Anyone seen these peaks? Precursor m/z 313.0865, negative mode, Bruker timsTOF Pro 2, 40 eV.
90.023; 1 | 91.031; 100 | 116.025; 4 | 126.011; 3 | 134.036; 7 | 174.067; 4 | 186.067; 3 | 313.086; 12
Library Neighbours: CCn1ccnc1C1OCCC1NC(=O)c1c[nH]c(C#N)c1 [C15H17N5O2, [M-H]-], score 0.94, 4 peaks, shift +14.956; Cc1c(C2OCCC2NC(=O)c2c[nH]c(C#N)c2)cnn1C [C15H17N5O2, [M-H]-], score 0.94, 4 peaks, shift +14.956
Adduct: [M-H]-
Neutral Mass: 314.0934
Formula: C16H15ClN4O
Smiles: N#Cc1c[nH]c(C(=O)NC2CCN(c3cccc(Cl)c3)C2)c1
